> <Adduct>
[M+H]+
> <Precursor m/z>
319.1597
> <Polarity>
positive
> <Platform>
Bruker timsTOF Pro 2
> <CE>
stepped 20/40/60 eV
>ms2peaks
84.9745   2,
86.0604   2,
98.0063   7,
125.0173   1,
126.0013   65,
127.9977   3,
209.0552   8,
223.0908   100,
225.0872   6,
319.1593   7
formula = C16H22N4OS
smiles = Cc1cc(C)n(CC2CCCCN2C(=O)c2csc(C)n2)n1
